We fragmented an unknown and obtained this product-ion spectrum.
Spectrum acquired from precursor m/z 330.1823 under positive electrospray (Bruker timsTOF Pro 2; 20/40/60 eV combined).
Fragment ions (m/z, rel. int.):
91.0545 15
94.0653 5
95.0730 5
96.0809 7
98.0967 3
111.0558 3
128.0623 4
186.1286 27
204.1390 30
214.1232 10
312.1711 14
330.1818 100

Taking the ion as [M+H]+, the neutral mass is 330.1823 - 1.0073 = 329.1750 Da.
Candidate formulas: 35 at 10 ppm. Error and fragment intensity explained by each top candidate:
C18H23N3O3 +3.3 ppm, 100%
C12H24N7O2P +6.4 ppm, 100%
C13H21F2N7O -7.7 ppm, 88%
C11H20FN9O2 +8.0 ppm, 100%
Result: C18H23N3O3 (+3.3 ppm, RDBE 9). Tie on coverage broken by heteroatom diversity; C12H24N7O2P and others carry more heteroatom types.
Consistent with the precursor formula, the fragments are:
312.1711 C18H22N3O2+, loss of water (H2O)
214.1232 C14H16NO+, loss of C4H8N2O2
204.1390 C13H18NO+, loss of C5H6N2O2
186.1286 C13H16N+, loss of C5H8N2O3
91.0545 C7H7+, loss of C11H17N3O3
These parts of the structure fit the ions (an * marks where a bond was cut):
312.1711 *CC1(c2ccccc2)CCCN(CC(=O)Nc2cc(C)on2)C1
214.1232 *CC1(c2ccccc2)CCCN(CC(*)=O)C1
204.1390 *CN1CCCC(CO)(c2ccccc2)C1
186.1286 *CN1CCCC(C*)(c2ccccc2)C1
Final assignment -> 2-[3-(hydroxymethyl)-3-phenylpiperidin-1-yl]-N-(5-methyl-1,2-oxazol-3-yl)acetamide, C18H23N3O3, Cc1cc(NC(=O)CN2CCCC(CO)(c3ccccc3)C2)no1
